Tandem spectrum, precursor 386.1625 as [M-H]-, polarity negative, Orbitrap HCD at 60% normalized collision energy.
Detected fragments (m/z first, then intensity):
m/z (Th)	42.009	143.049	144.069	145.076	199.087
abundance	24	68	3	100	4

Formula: C22H21N5O2
Smiles: Cc1ccc(-n2nnnc2CNC(=O)COc2ccc3ccccc3c2)cc1C
